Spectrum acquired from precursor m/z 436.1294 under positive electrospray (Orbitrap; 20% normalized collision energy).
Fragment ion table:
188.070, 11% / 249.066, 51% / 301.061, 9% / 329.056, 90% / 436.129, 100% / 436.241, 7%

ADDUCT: [M+H]+
CANDIDATE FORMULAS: C21H20F3N3O2S (-1.6 ppm), C18H27ClNO7P (+1.7 ppm), C10H22F5N5O6S (+2.4 ppm), C14H26FNO11S (+2.4 ppm); 118 CHNOPSFCl formulas within 5 ppm
FORMULA: C21H20F3N3O2S
GROUPS: amide, lactam, thioether, benzene ring, trifluoromethyl
SMILES: O=C(CC1SC(=Nc2cccc(C(F)(F)F)c2)N(CC)C1=O)Nc1cccc(C)c1
